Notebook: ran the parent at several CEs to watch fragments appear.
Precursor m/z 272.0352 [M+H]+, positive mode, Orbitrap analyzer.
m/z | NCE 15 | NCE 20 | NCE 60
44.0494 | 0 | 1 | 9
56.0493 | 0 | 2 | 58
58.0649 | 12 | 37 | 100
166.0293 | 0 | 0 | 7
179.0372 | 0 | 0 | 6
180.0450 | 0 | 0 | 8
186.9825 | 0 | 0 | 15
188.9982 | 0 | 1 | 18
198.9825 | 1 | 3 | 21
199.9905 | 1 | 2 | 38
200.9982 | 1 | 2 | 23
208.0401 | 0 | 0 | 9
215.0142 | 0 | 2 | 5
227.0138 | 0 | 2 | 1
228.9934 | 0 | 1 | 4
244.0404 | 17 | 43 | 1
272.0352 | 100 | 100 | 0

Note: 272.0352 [C11H12Cl2N3O+] is the top peak at low CE, replaced by 58.0649 [C3H8N+] once the energy is high.
1. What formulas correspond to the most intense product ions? 244.0404 C10H12Cl2N3+, 200.9982 C8H7Cl2N2+, 198.9825 C8H5Cl2N2+, 188.9982 C7H7Cl2N2+, 186.9825 C7H5Cl2N2+, 58.0649 C3H8N+, 56.0493 C3H6N+
2. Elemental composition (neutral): C11H11Cl2N3O
3. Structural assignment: O=C1Nc2cc(Cl)c(Cl)cc2N2CCNCC12
4. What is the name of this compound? (Rac)-WAY-161503
